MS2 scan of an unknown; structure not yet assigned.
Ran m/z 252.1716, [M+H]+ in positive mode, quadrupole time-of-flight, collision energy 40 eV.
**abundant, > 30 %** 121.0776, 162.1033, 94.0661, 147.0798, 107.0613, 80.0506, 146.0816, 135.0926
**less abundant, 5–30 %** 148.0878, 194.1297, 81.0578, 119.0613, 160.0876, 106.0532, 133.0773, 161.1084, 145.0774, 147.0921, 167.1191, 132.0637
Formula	C13H21N3O2
Smiles	COCc1nc(C)cc(N(CC(C)O)C2CC2)n1
Name	1-{cyclopropyl[2-(methoxymethyl)-6-methylpyrimidin-4-yl]amino}propan-2-ol
